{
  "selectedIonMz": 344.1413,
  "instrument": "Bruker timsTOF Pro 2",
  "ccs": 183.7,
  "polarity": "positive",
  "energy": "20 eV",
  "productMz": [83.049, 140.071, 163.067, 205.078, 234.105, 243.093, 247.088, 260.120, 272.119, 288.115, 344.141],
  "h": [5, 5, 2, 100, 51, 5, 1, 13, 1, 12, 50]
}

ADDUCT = [M+H]+
NEUTRAL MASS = 343.1332
FORMULA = C18H18FN3O3
RDBE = 11
GROUPS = amide; benzene ring; aryl fluoride; alkyne
SMILES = C#CCOC(C)C(=O)N1CC(C)(c2nnc(-c3cccc(F)c3)o2)C1
